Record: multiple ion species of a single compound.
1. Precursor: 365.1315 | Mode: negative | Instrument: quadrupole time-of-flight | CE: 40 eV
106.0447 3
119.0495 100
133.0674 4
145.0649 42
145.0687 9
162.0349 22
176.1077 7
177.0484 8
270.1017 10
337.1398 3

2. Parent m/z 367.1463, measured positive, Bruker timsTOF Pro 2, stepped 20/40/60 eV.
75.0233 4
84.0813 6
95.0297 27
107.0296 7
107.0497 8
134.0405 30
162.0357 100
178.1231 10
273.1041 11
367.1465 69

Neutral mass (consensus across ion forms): 366.1388 from 365.1315 as [M-H]-; 366.1390 from 367.1463 as [M+H]+
Question: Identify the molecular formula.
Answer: C21H19FN2O3
Question: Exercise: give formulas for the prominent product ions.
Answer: from the [M-H]- precursor, 270.1017 C15H14N2O3-; 177.0484 C9H6FN2O-; 176.1077 C11H14NO-; 145.0649 C10H9O-; 119.0495 C8H7O-
Question: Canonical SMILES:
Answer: Fc1cccc(-c2cc(C(=O)N3CCC(c4ccc(O)cc4)CC3)on2)c1
